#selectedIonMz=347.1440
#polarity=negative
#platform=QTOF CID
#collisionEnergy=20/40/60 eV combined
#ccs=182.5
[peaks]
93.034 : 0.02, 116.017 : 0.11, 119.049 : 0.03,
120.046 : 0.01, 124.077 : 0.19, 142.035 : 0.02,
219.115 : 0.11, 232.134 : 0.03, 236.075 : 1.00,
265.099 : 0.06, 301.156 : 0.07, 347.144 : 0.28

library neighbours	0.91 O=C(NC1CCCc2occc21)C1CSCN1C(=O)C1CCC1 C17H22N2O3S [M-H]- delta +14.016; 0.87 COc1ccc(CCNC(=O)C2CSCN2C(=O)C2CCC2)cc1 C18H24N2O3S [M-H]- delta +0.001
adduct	[M-H]-
neutral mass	348.1508
formula	C18H24N2O3S
smiles	COc1ccccc1C(C)NC(=O)C1CSCN1C(=O)C1CCC1
